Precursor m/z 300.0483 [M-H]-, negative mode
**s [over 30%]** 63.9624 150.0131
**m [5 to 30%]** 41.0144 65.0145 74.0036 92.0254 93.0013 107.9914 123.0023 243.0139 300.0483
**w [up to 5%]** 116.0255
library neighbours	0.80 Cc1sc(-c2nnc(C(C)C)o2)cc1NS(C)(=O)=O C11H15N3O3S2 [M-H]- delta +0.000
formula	C11H15N3O3S2
precursor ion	C11H14N3O3S2-
fragments	150.0131 C6H4N3S-, 107.9914 C5H2NS-, 93.0013 C2H5O2S-, 65.0145 C3HN2-, 63.9624 O2S-, 41.0144 CHN2-
rdbe	6
smiles	CCc1nnc(-c2cc(NS(=O)(=O)CC)c(C)s2)o1
name	N-[5-(5-ETHYL-1,3,4-OXADIAZOL-2-YL)-2-METHYLTHIOPHEN-3-YL]ETHANE-1-SULFONAMIDE
instrument	Orbitrap ID-X, MSn scans merged into one pseudo-MS2
collision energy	stepped or merged NCE 20/30/40/60
